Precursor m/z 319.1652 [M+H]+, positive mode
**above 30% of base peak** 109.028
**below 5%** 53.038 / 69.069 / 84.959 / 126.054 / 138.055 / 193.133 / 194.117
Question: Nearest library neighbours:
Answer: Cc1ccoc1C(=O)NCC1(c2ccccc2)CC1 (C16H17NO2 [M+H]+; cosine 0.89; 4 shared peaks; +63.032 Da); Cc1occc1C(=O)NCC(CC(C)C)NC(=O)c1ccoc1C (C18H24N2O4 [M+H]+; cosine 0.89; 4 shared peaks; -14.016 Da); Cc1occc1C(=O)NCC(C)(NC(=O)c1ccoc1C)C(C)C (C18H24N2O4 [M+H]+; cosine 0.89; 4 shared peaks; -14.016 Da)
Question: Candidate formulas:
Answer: C17H22N2O4 (-0.1 ppm), C14H26ClF3O2 (+1.8 ppm), C10H22N8O2S (-2.3 ppm), C11H23N6O3P (+3.1 ppm), C18H18N6 (-4.3 ppm); 17 CHNOPSFCl formulas within 5 ppm
Question: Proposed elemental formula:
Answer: C17H22N2O4
Question: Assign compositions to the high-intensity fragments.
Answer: 109.028 C6H5O2+; 53.038 C4H5+
Question: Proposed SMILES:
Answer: Cc1ccc(C(=O)NCC(C)(C)CNC(=O)c2ccc(C)o2)o1
Question: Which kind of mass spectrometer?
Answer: Orbitrap ID-X
Question: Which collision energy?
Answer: 60% (normalized)
